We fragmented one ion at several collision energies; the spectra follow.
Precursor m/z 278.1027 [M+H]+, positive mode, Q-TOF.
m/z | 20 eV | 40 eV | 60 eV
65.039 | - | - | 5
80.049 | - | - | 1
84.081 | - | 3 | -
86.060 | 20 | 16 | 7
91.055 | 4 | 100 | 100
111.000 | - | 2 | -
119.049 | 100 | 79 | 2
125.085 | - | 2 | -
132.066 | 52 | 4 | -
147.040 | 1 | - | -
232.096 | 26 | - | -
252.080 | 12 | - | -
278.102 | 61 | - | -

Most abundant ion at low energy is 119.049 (C8H7O+); at high energy it is 91.055 (C7H7+).
Fragments	232.096 C13H14NO3+; 132.066 C5H10NO3+; 119.049 C8H7O+; 91.055 C7H7+; 86.060 C4H8NO+
Formula	C14H15NO5
Smiles	O=C(O)C1CN(C(=O)C2COc3ccccc32)CCO1
